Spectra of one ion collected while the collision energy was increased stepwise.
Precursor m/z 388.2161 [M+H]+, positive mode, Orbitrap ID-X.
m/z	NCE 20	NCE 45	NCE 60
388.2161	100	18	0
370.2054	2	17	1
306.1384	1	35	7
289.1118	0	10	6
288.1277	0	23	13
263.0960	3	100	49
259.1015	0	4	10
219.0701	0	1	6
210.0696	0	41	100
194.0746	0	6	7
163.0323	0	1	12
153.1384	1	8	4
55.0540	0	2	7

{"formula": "C20H29N5OS", "smiles": "Cc1scc2nc(C(=O)N3CCN(C4CCCCC4)CC3)nc(N(C)C)c12", "name": "2-(4-CYCLOHEXYLPIPERAZINE-1-CARBONYL)-N,N,5-TRIMETHYLTHIENO[3,4-D]PYRIMIDIN-4-AMINE"}
